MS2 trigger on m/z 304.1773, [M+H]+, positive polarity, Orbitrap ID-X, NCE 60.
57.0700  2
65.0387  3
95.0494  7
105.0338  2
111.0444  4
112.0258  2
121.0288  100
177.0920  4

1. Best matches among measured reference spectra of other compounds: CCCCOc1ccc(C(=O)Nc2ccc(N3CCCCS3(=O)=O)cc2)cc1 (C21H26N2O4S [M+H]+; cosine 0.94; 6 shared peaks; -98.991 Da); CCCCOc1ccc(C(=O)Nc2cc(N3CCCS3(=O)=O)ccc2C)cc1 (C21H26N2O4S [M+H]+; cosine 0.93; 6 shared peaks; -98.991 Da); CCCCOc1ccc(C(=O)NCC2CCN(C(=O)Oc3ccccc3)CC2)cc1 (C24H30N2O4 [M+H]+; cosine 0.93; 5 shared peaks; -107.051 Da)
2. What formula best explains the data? C15H21N5O2
3. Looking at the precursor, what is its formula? C15H22N5O2+
4. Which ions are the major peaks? 177.0920 C11H13O2+; 121.0288 C7H5O2+; 95.0494 C6H7O+
5. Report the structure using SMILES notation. CCCCOc1ccc(C(=O)Nc2nnn(CCC)n2)cc1
